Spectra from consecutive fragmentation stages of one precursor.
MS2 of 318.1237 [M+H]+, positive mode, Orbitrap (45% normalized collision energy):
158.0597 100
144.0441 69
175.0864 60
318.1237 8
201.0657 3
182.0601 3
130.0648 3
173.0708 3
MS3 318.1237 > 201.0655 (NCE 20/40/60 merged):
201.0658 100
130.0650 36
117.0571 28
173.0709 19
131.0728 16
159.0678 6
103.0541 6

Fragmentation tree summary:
C19H16N3O2+ -(C8H7N)-> C11H9N2O2+
So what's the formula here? C19H15N3O2. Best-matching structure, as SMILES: c1(-c2ccoc2)ccc(CNC(=O)c2c[nH]c3ccccc23)cn1.
